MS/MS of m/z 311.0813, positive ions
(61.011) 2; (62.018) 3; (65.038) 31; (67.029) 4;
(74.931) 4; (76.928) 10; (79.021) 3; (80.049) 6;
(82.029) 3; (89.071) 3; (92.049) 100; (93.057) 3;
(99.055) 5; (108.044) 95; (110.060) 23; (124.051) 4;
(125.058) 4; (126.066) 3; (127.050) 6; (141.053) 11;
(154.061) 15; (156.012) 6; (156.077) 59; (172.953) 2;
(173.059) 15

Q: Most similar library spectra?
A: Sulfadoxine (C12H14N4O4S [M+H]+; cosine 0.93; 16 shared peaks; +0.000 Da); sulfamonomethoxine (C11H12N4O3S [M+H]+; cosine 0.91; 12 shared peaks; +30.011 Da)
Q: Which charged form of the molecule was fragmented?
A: [M+H]+
Q: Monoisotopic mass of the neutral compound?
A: 310.0736
Q: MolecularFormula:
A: C12H14N4O4S
Q: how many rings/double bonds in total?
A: 8
Q: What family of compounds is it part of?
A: Benzenesulfonamides
Q: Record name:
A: sulfadimethoxine
Q: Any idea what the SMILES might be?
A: COc1cc(NS(=O)(=O)c2ccc(N)cc2)nc(OC)n1
Q: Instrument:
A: Orbitrap ID-X
Q: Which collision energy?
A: NCE 60
